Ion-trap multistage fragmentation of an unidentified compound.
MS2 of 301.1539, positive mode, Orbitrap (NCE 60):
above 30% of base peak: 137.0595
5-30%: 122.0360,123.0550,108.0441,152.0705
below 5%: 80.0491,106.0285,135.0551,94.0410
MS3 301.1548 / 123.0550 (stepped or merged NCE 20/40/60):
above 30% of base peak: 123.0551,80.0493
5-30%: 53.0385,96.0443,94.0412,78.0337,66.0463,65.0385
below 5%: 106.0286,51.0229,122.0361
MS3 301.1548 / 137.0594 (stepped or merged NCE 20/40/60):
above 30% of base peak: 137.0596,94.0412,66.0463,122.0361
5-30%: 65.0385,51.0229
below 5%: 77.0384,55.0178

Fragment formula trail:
C17H21N2O3+, minus C11H14O2 gives C6H7N2O+
C17H21N2O3+, minus C9H12N2O gives C8H9O2+
adduct	[M+H]+
formula	C17H20N2O3
smiles	CCCOc1ccc(CNC(=O)c2cccnc2)cc1OC
